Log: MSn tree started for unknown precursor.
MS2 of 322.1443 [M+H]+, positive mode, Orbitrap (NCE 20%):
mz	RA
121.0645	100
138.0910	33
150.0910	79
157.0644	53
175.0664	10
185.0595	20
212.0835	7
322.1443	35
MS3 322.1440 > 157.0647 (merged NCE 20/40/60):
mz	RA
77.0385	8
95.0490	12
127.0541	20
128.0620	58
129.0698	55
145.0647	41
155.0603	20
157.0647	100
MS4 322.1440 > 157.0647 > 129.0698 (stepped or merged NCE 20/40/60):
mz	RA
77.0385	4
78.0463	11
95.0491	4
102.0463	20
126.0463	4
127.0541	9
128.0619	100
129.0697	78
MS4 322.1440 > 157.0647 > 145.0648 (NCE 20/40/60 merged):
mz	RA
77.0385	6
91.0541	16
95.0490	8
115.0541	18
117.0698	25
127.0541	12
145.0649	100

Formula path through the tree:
C20H20NO3+ -(C9H11NO2)-> C11H9O+ -(CO)-> C10H9+
C20H20NO3+ -(C9H11NO2)-> C11H9O+ -(C)-> C10H9O+
Q: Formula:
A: C20H19NO3
Q: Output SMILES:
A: O=C(COc1ccc2ccccc2c1)NCCc1cccc(O)c1
